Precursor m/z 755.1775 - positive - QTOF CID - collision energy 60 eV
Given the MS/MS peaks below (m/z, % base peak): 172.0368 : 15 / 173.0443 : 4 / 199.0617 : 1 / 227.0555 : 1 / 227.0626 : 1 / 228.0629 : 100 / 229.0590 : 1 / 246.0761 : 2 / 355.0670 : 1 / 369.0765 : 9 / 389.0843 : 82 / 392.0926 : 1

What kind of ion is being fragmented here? [2M+Na]+
Q: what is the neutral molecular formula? C16H13F3N4O3
Determine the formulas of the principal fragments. 172.0368 C8H5F3N+
SMILES: CC(Oc1ccccc1C(F)(F)F)C(=O)Nc1nnc(-c2ccoc2)[nH]1
